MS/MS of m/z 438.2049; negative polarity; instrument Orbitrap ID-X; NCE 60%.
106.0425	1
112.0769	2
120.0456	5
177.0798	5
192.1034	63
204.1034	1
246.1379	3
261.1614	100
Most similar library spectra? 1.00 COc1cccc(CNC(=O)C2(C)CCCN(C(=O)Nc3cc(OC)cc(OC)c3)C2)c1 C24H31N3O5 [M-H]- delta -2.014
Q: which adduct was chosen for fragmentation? [M-H]-
What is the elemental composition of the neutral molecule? C24H29N3O5
Note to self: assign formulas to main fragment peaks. 261.1614 C15H21N2O2-; 192.1034 C11H14NO2-; 177.0798 C10H11NO2-; 120.0456 C7H6NO-
Name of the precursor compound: N1-(2,3-DIHYDRO-1,4-BENZODIOXIN-6-YL)-N3-[(3-METHOXYPHENYL)METHYL]-3-METHYLPIPERIDINE-1,3-DICARBOXAMIDE
SMILES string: COc1cccc(CNC(=O)C2(C)CCCN(C(=O)Nc3ccc4c(c3)OCCO4)C2)c1
